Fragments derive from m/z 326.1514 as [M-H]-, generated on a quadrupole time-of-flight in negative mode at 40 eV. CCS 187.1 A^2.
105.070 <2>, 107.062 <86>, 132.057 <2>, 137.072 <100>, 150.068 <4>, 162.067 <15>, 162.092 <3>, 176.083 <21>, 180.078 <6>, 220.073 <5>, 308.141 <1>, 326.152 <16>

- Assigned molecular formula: C18H21N3O3
- Top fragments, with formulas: 220.073 C10H10N3O3-, 180.078 C8H10N3O2-, 176.083 C9H10N3O-, 162.067 C8H8N3O-, 150.068 C7H8N3O-, 137.072 C7H9N2O-, 107.062 C6H7N2-
- Suggested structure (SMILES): O=C(NCC1(O)Cc2ccccc2C1)c1c[nH]nc1C1CCOC1
